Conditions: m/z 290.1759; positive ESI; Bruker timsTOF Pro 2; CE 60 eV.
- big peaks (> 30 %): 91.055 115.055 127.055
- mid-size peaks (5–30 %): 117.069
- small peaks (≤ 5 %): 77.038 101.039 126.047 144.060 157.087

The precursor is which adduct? [M+H]+
Which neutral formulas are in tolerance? C17H23NO3 (+2.9 ppm), C15H25F2NS (+3.6 ppm), C12H24ClN5O (+5.8 ppm), C11H24N5O2P (+6.4 ppm), C12H23F4NO2 (+7.4 ppm); 12 CHNOPSFCl formulas within 10 ppm
Neutral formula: C17H23NO3
Main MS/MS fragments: 127.055 C10H7+, 126.047 C10H6+, 117.069 C9H9+, 115.055 C9H7+, 91.055 C7H7+
From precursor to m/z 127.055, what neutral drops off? C7H17NO3
What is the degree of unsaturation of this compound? 7
Can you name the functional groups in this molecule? amide; alcohol; benzene ring
SMILES: O=C(NCC(O)COCC1CC1)C1CC1c1ccccc1
